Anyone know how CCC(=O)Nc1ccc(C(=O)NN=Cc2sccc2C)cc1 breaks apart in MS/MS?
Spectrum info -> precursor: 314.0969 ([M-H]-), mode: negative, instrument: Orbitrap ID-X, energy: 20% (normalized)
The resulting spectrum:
m/z 314.0959 intensidad 100 / m/z 286.0897 intensidad 6 / m/z 191.0818 intensidad 7 / m/z 148.0760 intensidad 31
